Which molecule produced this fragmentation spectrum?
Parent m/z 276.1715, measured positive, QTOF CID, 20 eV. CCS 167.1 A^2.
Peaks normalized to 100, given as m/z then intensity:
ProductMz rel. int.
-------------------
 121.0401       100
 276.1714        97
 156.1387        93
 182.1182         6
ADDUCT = [M+H]+
NEUTRAL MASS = 275.1634
PRECURSOR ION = C15H22N3O2+
FRAGMENTS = 182.1182 C10H16NO2+; 156.1387 C9H18NO+; 121.0401 C6H5N2O+
FORMULA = C15H21N3O2
RDBE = 7
GROUPS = urea, pyridine, pyrrolidine
SMILES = O=C(Nc1cccnc1)N1CCCC1C1CCOCC1
